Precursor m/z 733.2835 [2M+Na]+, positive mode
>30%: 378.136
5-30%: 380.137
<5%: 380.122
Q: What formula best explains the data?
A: C18H21N5OS
Q: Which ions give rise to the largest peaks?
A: 378.136 C18H21N5NaOS+
Q: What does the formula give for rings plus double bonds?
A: 11
Q: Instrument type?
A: Bruker timsTOF Pro 2
Q: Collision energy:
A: 20 eV
Q: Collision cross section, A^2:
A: 254.7
